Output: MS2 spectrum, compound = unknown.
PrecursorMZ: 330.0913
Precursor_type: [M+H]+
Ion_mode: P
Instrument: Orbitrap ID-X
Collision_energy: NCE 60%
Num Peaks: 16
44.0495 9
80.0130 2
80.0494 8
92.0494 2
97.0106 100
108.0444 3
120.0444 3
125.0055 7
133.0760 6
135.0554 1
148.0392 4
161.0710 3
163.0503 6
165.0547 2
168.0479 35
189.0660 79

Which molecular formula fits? C16H15N3O3S. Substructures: amide; furan; thiophene. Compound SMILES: O=C(Cc1cccs1)NCCn1nc(-c2ccco2)ccc1=O.
